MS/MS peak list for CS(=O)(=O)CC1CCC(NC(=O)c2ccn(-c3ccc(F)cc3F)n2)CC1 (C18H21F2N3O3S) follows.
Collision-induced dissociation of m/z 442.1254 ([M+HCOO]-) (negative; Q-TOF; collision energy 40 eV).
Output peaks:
strong (>30%): 159.036
medium (5-30%): 78.985 172.990 179.043 394.121 396.125
Ion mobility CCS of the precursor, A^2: 202.9
